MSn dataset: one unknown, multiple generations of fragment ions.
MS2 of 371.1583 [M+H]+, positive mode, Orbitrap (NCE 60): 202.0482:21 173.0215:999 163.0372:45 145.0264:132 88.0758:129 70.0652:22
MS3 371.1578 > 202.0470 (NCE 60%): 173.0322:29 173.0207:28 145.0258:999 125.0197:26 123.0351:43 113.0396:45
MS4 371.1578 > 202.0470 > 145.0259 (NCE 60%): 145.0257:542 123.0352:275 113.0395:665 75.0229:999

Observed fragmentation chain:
C18H22F3N2O3+ -(C9H15NO2)-> C9H7F3NO+ -(C2H3NO)-> C7H4F3+
What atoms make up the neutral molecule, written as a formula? C18H21F3N2O3. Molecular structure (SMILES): O=C(c1cccc(C(F)(F)F)c1)N1CCC(C(=O)N2CCOCC2)CC1.
